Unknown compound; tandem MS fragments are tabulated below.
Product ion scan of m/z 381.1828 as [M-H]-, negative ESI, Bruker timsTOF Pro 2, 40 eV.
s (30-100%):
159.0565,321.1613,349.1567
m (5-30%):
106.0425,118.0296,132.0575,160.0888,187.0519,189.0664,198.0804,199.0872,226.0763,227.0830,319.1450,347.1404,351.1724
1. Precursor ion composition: C22H25N2O4-
2. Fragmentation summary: 349.1567 C21H21N2O3-; 321.1613 C20H21N2O2-; 319.1450 C20H19N2O2-; 227.0830 C13H11N2O2-; 159.0565 C9H7N2O-
3. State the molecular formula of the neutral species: C22H26N2O4
4. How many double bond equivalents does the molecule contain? 11
5. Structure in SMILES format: COC(=O)Nc1cccc(C(=O)N2CCC(Cc3ccc(OC)cc3)CC2)c1
